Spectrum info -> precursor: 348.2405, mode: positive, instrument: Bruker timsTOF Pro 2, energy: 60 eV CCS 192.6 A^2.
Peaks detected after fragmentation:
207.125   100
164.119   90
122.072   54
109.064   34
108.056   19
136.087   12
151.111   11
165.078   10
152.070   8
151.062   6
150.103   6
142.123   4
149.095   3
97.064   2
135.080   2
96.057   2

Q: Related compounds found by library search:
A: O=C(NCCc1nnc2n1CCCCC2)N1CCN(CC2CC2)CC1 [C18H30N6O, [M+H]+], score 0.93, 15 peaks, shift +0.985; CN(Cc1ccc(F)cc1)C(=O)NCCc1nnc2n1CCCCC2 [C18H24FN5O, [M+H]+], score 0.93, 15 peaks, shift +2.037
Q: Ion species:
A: [M+H]+
Q: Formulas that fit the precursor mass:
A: C15H30FN5O3 (-0.1 ppm), C18H29N5O2 (+3.2 ppm), C15H33N5O2S (-6.5 ppm); 12 CHNOPSFCl formulas within 10 ppm
Q: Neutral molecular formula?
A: C18H29N5O2
Q: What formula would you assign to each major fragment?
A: 207.125 C10H15N4O+; 164.119 C9H14N3+; 122.072 C6H8N3+; 109.064 C7H9O+; 108.056 C5H6N3+
Q: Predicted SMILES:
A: C1CN(C(=O)NCCc2nnc3n2CCCCC3)CC12CCCOC2
